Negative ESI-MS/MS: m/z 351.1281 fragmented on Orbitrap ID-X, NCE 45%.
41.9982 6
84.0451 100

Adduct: [M-H]-
Neutral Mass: 352.1358
Formula: C19H20N4OS
Fragments: 84.0451 C4H6NO-; 41.9982 CNO-
Smiles: CCc1cc2c(Nc3ccc(CN4CCCC4=O)cc3)ncnc2s1
